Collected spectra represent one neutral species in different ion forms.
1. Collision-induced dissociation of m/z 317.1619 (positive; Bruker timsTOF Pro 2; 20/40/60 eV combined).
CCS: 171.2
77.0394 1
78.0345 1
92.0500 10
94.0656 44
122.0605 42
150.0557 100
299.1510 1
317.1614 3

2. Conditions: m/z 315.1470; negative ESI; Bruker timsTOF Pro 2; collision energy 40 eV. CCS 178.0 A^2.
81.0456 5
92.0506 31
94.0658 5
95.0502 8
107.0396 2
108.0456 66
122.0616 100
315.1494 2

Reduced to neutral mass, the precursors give 316.1546 from 317.1619 as [M+H]+; 316.1543 from 315.1470 as [M-H]-.
Provide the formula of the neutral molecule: C16H20N4O3. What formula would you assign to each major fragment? from the [M-H]- precursor, 122.0616 C7H8NO-; 108.0456 C6H6NO-; 94.0658 C6H8N-; 92.0506 C6H6N-; 81.0456 C4H5N2-. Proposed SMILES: Cc1ccn(CC(=O)NC2CCOC2c2ccnn2C)c(=O)c1.
